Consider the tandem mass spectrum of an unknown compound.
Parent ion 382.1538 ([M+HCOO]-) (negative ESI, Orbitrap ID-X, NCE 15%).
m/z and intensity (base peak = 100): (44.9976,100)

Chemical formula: C17H24ClN3O2. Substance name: 1-[(4-Chlorophenyl)methyl]-3-[1-(oxan-4-yl)pyrrolidin-3-yl]urea. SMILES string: O=C(NCc1ccc(Cl)cc1)NC1CCN(C2CCOCC2)C1.
